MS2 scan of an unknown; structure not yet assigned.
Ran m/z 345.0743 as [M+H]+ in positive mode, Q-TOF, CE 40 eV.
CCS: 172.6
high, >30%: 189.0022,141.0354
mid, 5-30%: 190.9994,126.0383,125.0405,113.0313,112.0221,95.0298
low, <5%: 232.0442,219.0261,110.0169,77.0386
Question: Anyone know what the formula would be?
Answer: C14H17FN2O3S2
Question: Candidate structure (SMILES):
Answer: COc1ccc(S(=O)(=O)N(C)CCc2ncc(C)s2)c(F)c1
